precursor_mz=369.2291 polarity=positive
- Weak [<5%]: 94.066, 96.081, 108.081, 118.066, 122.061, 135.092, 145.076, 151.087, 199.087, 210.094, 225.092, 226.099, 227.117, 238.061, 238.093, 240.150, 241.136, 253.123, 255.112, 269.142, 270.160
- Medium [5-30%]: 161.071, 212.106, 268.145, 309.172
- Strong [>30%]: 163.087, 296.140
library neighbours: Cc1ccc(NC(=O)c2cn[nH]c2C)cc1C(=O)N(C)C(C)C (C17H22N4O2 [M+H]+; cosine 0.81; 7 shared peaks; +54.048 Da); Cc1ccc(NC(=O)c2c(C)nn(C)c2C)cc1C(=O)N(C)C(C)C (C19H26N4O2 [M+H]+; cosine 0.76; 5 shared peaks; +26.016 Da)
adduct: [M+H]+
formula: C21H28N4O2
precursor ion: C21H29N4O2+
groups: amide, benzene ring, pyrimidine
name: 2-methyl-N-{4-methyl-3-[methyl(propan-2-yl)carbamoyl]phenyl}-4-(propan-2-yl)pyrimidine-5-carboxamide
smiles: Cc1ncc(C(=O)Nc2ccc(C)c(C(=O)N(C)C(C)C)c2)c(C(C)C)n1
instrument: Bruker timsTOF Pro 2
collision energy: 40 eV
ccs: 187.2
